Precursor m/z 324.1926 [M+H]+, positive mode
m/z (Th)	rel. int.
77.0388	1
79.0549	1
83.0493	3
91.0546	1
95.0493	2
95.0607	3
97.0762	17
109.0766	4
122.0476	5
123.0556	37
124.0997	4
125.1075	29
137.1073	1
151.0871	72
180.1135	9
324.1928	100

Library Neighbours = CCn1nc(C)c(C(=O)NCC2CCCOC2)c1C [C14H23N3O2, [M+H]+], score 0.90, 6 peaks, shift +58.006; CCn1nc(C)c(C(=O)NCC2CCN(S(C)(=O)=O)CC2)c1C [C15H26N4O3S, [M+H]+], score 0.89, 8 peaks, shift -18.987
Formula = C16H25N3O4
Fragments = 151.0871 C8H11N2O+; 125.1075 C7H13N2+; 123.0556 C6H7N2O+
Groups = carboxylic acid, amide, pyrazole
Smiles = CCn1nc(C)c(C(=O)NCC(C(=O)O)C2CCOCC2)c1C
Instrument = Bruker timsTOF Pro 2
Collision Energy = 20/40/60 eV combined
Ccs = 182.6
